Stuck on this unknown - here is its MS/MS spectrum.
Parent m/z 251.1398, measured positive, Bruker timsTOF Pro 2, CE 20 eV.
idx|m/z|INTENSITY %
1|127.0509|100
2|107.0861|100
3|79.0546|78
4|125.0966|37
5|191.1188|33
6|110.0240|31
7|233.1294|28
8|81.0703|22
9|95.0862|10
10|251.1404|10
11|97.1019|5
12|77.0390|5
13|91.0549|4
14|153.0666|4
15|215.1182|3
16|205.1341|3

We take [M+H]+, so the intact neutral weighs 251.1398 - 1.0073 = 250.1325 Da.
Entry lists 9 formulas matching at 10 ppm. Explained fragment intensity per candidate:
C13H18N2O3 +3.1 ppm, 99%
C11H15FN6 -6.8 ppm, 48%
C7H19N6O2P +7.2 ppm, 77%
C13H18F4 -7.8 ppm, 46%
In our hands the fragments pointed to C13H18N2O3: +3.1 ppm, RDBE 6.
Fragment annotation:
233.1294 C13H17N2O2+, loss of water (H2O)
191.1188 C11H15N2O+, loss of C2H4O2
127.0509 C5H7N2O2+, loss of C8H12O
125.0966 C8H13O+, loss of C5H6N2O2
110.0240 C5H4NO2+, loss of C8H15NO
107.0861 C8H11+, loss of C5H8N2O3
95.0862 C7H11+, loss of C6H8N2O3
81.0703 C6H9+, loss of C7H10N2O3
79.0546 C6H7+, loss of C7H12N2O3
Q: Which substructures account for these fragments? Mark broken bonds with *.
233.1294 *CCC(NC(=O)c1cc(C)on1)C1(*)CCCC1
127.0509 *NC(=O)c1cc(C)on1
125.0966 *C1CCOC12CCCC2
110.0240 *C(=O)c1cc(C)on1
Match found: C13H18N2O3 / Cc1cc(C(=O)NC2CCOC23CCCC3)no1
